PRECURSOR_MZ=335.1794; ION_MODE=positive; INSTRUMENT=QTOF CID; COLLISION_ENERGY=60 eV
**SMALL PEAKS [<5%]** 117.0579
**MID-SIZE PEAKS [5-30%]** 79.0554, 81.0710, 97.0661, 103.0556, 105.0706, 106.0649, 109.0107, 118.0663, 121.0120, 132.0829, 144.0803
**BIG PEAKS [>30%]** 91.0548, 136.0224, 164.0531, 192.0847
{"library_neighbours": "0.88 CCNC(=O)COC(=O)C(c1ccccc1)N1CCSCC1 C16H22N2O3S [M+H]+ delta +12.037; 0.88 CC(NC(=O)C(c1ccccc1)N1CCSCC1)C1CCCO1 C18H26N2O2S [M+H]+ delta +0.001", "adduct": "[M+H]+", "neutral_mass": "334.1715", "formula": "C18H26N2O2S", "fragments": "192.0847 C11H14NS+; 164.0531 C9H10NS+; 118.0663 C8H8N+; 103.0556 C8H7+; 97.0661 C6H9O+; 91.0548 C7H7+; 81.0710 C6H9+; 79.0554 C6H7+", "groups": "amide; tertiary amine; thioether; benzene ring", "smiles": "O=C(NCC1CCCCO1)C(c1ccccc1)N1CCSCC1"}
